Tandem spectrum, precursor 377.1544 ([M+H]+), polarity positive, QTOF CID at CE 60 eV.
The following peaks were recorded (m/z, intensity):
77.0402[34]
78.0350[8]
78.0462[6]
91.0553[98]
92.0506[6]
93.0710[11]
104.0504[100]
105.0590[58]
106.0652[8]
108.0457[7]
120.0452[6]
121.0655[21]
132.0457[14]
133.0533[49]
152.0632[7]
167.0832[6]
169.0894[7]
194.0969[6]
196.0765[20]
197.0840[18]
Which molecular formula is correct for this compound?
C19H24N2O4S
Output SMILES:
Cc1cccc(OCC(=O)Nc2ccc(S(=O)(=O)N(C)C(C)C)cc2)c1
Name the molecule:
N-{4-[methyl(propan-2-yl)sulfamoyl]phenyl}-2-(3-methylphenoxy)acetamide
